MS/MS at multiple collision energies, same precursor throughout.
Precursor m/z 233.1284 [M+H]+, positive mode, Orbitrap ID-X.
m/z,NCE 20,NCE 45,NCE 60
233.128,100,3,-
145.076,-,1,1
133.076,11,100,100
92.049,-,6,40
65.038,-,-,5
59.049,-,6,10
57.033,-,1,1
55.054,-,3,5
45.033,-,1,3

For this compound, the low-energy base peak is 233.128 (C13H17N2O2+) and the high-energy base peak is 133.076 (C8H9N2+).
Annotated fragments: 133.076 C8H9N2+; 59.049 C3H7O+. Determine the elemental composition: C13H16N2O2. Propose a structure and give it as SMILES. Cc1nc2ccccc2n1C(C(=O)O)C(C)C.
